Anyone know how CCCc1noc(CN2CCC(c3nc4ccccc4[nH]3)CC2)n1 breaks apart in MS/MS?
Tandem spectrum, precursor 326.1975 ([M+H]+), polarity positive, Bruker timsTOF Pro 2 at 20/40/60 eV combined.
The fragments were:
strong (>30%): 96.0813 214.1343 326.1978
medium (5-30%): 171.0924 94.0655
weak (<5%): 119.0611 81.0578 156.0689 80.0498 68.0500 79.0549
